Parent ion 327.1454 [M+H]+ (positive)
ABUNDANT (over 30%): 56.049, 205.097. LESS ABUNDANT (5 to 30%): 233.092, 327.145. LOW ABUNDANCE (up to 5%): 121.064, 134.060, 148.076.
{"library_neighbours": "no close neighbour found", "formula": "C17H18N4O3", "precursor_ion": "C17H19N4O3+", "fragments": "233.092 C12H13N2O3+, 205.097 C11H13N2O2+, 121.064 C8H9O+, 56.049 C3H6N+", "smiles": "COc1ccccc1N1CCN(CC(=O)Nc2cccnc2)C1=O", "instrument": "Orbitrap ID-X", "collision_energy": "NCE 20/30/60 merged"}
